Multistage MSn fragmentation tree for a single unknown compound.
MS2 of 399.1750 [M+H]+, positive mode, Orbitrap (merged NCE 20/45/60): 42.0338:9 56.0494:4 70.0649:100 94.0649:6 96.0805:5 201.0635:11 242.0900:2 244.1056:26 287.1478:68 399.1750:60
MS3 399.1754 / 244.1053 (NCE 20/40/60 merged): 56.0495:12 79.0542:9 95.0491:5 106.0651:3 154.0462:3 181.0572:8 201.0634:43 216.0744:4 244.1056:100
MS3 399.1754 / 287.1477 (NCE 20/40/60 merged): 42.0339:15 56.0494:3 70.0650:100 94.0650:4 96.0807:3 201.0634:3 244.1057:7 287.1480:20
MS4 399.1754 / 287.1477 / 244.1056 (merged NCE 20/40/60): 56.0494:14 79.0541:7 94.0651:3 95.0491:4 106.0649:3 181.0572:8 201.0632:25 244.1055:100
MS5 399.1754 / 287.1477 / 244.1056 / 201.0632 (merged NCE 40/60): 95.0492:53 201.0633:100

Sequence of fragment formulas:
C17H22F3N6O2+, minus C6H9N3O2 gives C11H13F3N3+
C17H22F3N6O2+, minus C4H4N2O2 gives C13H18F3N4+, minus C2H5N gives C11H13F3N3+, minus C2H5N gives C9H8F3N2+
Formula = C17H21F3N6O2
Smiles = O=C(CN1CCC(c2nc(C(F)(F)F)n3c2CNCC3)CC1)Nc1ccon1
